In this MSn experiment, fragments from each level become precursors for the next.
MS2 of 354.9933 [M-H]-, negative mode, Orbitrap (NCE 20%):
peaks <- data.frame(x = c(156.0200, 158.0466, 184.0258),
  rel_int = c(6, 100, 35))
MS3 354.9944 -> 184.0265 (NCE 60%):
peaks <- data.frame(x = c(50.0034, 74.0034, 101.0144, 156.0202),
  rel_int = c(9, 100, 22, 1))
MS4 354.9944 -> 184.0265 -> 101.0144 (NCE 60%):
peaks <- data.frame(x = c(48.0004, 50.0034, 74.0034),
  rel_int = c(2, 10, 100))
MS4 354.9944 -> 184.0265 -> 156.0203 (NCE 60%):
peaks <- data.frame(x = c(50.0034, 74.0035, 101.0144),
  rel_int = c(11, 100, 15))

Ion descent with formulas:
C14H8BrN6O- -(C6H6BrN)-> C8H2N5O- -(C2HN3O)-> C6HN2-
C14H8BrN6O- -(C6H6BrN)-> C8H2N5O- -(N2)-> C8H2N3O-
- Chemical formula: C14H9BrN6O
- Resolved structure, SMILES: c1(NC(=O)Nc2ccccc2Br)ccc(C#N)c2n[nH]nc12
